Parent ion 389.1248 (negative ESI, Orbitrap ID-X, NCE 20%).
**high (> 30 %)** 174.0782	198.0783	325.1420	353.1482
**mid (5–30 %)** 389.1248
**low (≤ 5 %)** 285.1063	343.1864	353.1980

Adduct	[M+Cl]-
Candidate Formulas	C16H18N8O2 (+0.4 ppm), C14H27ClN2O6 (-1.0 ppm), C16H32ClO2PS (+1.4 ppm), C13H27FN4O2S2 (-1.5 ppm), C15H22N4O6 (+4.1 ppm); 34 CHNOPSFCl formulas within 5 ppm
Formula	C16H18N8O2
Neutral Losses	ClH (hydrogen chloride) to 353.1482
Smiles	Cn1nnnc1-c1cccc(NC(=O)c2cn(CC3(C)COC3)nn2)c1
